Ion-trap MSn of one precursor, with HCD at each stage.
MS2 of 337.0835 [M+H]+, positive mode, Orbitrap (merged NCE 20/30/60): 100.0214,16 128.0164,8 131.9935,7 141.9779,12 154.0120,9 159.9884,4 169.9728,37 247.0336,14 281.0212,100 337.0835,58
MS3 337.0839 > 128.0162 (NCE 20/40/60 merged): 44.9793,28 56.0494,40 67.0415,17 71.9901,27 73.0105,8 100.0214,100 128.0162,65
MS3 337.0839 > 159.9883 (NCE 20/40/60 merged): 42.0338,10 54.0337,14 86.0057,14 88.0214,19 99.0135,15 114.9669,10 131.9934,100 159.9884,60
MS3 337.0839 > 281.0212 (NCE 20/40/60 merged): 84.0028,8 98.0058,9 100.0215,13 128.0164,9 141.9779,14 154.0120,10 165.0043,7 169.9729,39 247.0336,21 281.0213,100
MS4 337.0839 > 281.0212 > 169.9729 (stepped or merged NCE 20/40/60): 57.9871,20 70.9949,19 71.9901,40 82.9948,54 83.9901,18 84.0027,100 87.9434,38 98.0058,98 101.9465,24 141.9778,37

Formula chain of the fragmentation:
C16H18FN2OS2+ -(C4H8)-> C12H10FN2OS2+ -(C6H6FN)-> C6H4NOS2+
FORMULA	C16H17FN2OS2
SMILES	CCC(C)Sc1nc2c(c(=O)n1-c1ccc(F)cc1)SCC2
